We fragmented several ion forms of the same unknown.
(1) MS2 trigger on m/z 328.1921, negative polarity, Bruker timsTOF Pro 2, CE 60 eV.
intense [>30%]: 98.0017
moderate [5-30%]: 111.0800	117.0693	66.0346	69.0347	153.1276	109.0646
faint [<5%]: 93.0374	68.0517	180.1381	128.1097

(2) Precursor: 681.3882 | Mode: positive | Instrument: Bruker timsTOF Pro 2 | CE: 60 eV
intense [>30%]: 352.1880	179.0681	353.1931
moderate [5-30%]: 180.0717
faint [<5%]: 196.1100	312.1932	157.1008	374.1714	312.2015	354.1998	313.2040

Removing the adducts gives 329.1994 from 328.1921 as [M-H]-, 329.1995 from 681.3882 as [2M+Na]+.
Question: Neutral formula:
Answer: C20H27NO3
Question: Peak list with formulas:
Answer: from the [2M+Na]+ precursor, 352.1880 C20H27NNaO3+; 312.1932 C18H27NNaO2+; 196.1100 C12H15NNa+; 179.0681 C8H12NaO3+
Question: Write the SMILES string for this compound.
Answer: CC(C)CC(CC(=O)O)C(=O)N1CC2CC(c3ccccc3)C2C1
Question: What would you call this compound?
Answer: rac-5-methyl-3-[(1R,5S,6R)-6-phenyl-3-azabicyclo[3.2.0]heptane-3-carbonyl]hexanoic acid
